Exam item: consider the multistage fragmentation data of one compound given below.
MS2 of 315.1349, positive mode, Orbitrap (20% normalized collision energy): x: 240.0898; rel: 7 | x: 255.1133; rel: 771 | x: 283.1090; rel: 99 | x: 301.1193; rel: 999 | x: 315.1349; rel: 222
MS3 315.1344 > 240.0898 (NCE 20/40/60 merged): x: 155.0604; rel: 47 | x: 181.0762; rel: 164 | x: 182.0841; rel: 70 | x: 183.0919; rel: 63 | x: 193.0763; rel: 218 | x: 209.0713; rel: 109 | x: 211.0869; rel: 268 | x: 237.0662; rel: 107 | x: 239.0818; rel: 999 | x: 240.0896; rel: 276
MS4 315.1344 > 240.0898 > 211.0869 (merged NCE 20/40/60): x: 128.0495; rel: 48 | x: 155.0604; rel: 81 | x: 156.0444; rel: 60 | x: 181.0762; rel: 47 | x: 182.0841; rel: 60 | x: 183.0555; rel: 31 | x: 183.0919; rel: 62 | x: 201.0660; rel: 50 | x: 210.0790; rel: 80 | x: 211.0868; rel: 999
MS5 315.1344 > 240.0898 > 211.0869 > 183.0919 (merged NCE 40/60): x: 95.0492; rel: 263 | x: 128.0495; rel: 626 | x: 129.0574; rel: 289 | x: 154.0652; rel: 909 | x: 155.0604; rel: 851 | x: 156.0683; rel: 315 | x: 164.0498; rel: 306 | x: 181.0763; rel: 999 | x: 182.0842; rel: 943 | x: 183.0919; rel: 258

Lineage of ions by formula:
C17H19N2O4+ -(C3H7O2)-> C14H12N2O2+ -(CHO)-> C13H11N2O+ -(CO)-> C12H11N2+
adduct: [M+H]+
formula: C17H18N2O4
smiles: CCc1c(C(=O)OC)ncc2[nH]c3cc(OC)c(OC)cc3c12
name: DMCM
